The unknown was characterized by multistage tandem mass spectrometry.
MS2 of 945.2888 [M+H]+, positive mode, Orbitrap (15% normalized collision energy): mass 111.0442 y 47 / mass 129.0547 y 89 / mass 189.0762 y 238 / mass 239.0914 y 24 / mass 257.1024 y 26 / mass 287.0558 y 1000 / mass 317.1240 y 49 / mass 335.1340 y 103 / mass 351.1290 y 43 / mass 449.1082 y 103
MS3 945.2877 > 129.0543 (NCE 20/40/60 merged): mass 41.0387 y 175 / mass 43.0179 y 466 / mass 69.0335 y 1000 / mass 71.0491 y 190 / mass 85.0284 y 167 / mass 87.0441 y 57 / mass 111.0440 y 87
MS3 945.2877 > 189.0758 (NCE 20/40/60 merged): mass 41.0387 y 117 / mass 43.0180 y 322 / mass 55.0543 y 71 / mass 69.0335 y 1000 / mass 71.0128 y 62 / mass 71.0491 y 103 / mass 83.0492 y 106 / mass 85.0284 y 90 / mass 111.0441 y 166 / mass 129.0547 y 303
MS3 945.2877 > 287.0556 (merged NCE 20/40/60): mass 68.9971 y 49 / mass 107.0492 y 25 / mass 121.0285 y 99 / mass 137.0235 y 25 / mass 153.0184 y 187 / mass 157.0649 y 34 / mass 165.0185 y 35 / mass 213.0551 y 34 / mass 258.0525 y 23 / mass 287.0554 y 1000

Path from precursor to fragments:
C41H53O25+ -(C35H44O22)-> C6H9O3+
C41H53O25+ -(C33H40O20)-> C8H13O5+
Formula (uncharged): C41H52O25
Ontology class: Flavonoid glycosides
Which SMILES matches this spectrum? CC(=O)OC1C(C)OC(OC2C(Oc3c(-c4ccc(O)cc4)oc4cc(OC5OC(CO)C(O)C(O)C5O)cc(O)c4c3=O)OC(COC3OC(C)C(O)C(O)C3O)C(O)C2O)C(O)C1O
